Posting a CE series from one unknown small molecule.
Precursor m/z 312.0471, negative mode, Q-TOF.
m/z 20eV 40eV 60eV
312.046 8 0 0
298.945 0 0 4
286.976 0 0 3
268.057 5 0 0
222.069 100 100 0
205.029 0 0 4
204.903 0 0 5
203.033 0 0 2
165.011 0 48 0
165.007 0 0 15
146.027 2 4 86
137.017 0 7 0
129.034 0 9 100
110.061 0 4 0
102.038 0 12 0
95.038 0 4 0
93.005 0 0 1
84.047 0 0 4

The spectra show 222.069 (C12H13ClNO-) as the strongest signal at low energy, with 129.034 (C9H5O-) taking its place at high energy.
1. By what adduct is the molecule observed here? [M-H]-
2. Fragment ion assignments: 222.069 C12H13ClNO-, 165.011 C9H6ClO-, 146.027 C5H8NO2S-, 129.034 C9H5O-, 102.038 C4H8NS-
3. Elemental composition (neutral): C14H16ClNO3S
4. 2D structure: O=C(CCc1ccccc1Cl)NC1(C(=O)O)CCSC1
